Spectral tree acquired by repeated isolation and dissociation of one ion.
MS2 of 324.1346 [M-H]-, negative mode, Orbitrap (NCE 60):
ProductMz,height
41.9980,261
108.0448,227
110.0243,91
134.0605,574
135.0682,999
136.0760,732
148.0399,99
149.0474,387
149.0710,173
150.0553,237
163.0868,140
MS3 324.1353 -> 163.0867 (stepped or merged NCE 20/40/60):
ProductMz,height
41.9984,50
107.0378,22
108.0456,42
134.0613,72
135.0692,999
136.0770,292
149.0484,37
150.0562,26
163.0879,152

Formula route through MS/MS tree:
C18H18N3O3- -(C9H7NO2)-> C9H11N2O-
MolecularFormula:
C18H19N3O3
What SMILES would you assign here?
CC(=O)c1ccc(NC(=O)Cn2nc3c(cc2=O)CCCC3)cc1
